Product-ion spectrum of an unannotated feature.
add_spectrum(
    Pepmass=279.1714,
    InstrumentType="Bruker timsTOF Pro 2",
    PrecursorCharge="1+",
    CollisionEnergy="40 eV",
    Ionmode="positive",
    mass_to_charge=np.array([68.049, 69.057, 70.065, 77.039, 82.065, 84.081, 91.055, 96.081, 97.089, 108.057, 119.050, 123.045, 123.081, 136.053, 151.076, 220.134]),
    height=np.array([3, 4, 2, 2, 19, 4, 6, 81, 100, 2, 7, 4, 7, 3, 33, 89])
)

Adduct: [M+H]+
Formula: C15H22N2O3
Smiles: COc1ccc(OCCN2CCCC2CC(N)=O)cc1
